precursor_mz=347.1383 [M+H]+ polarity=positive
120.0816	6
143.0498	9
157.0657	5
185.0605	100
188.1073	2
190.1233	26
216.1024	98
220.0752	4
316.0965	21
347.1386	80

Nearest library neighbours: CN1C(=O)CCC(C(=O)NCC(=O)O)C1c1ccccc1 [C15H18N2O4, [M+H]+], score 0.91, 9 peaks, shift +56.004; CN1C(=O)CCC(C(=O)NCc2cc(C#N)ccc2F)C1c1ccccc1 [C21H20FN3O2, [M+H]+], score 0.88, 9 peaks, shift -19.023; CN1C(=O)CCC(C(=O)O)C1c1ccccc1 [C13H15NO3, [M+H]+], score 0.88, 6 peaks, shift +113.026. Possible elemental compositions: C16H18F4N2O2 (+1.7 ppm), C11H27N2O6PS (-5.0 ppm), C14H26ClF2O3P (+9.8 ppm); 79 CHNOPSFCl formulas within 10 ppm. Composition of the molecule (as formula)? C16H18F4N2O2. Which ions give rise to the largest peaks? 316.0965 C15H14F4NO2+; 216.1024 C13H14NO2+; 185.0605 C12H9O2+. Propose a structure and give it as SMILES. CN1C(=O)CCC(C(=O)NCC(F)(F)C(F)F)C1c1ccccc1. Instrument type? Bruker timsTOF Pro 2. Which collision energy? 20 eV. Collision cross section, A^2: 175.1.
